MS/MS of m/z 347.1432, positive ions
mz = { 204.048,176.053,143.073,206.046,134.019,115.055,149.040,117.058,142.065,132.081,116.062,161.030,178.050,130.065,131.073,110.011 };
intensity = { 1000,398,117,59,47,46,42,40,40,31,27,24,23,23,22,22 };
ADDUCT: [M+H]+
CANDIDATE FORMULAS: C18H22N2O3S (+2.3 ppm), C14H26F3O2PS (+4.6 ppm), C15H23F5OS (-8.8 ppm); 78 CHNOPSFCl formulas within 10 ppm
FORMULA: C18H22N2O3S
SMILES: COC(=O)C1CCN(C(=O)c2c(-n3cccc3)sc(C)c2C)CC1
INSTRUMENT: Bruker timsTOF Pro 2
COLLISION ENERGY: stepped 20/40/60 eV
CCS: 178.6
